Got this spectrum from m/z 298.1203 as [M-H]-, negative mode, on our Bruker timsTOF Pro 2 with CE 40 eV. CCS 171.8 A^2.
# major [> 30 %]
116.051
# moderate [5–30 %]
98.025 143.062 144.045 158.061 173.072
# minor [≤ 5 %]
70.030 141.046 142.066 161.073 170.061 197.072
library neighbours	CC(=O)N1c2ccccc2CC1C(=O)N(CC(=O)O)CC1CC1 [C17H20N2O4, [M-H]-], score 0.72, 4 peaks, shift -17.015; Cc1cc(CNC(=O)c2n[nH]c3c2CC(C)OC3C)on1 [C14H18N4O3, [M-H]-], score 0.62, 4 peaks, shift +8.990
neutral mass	299.1270
formula	C16H17N3O3
fragments	173.072 C10H9N2O-, 158.061 C10H8NO-, 144.045 C9H6NO-, 143.062 C9H7N2-, 142.066 C10H8N-, 141.046 C9H5N2-, 116.051 C8H6N-, 98.025 C4H4NO2-
smiles	CC(=O)N1c2ccccc2CC1C(=O)NCc1cc(C)no1
